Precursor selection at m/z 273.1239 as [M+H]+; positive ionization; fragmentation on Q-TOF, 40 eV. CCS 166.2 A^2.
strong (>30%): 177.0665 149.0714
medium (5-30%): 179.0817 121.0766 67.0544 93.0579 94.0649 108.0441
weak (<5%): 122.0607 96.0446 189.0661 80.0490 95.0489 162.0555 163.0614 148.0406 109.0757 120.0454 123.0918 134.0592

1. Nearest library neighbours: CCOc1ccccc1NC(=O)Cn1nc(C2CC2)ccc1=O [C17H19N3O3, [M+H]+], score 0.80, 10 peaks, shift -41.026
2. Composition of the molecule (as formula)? C15H16N2O3
3. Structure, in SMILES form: CN1C(=O)COc2cc(NC(=O)C3CC=CC3)ccc21
4. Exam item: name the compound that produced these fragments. N-(4-methyl-3-oxo-3,4-dihydro-2H-1,4-benzoxazin-7-yl)cyclopent-3-ene-1-carboxamide
